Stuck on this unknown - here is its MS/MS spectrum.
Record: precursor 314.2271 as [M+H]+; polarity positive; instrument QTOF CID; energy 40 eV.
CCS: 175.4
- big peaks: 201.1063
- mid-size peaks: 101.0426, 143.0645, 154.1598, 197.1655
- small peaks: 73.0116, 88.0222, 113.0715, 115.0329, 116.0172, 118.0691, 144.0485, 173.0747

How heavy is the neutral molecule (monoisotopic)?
313.2188
Any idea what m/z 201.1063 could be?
C9H17N2OS+
Q: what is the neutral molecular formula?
C16H31N3OS
Assigned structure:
CC1CC(C)CN(CC(C)NC(=O)N2CCCSCC2)C1
